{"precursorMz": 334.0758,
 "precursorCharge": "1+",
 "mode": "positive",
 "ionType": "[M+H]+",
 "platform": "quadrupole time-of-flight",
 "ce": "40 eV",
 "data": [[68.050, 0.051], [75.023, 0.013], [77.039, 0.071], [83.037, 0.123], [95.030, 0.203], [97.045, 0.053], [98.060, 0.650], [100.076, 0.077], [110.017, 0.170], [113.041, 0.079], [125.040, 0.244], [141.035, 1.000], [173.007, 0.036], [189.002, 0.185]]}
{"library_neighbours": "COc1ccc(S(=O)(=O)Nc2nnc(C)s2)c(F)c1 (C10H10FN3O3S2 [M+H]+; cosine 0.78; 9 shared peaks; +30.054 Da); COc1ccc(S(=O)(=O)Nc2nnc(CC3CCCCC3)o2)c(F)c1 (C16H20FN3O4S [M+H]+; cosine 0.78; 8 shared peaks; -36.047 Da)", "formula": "C13H16FNO6S", "fragments": "189.002 C7H6FO3S+, 125.040 C7H6FO+, 110.017 C6H3FO+, 100.076 C5H10NO+, 98.060 C5H8NO+, 95.030 C6H4F+, 83.037 C4H5NO+, 77.039 C6H5+", "smiles": "COc1ccc(S(=O)(=O)N2CCC(OC)(C(=O)O)C2)c(F)c1"}
